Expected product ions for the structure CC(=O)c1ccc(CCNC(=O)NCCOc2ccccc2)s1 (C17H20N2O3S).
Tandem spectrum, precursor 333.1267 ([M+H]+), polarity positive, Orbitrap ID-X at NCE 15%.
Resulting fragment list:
x=44.0494, relInt=6
x=87.0550, relInt=3
x=138.0911, relInt=100
x=153.0367, relInt=3
x=170.0634, relInt=6
x=239.0851, relInt=12
x=291.1167, relInt=5
x=333.1255, relInt=12
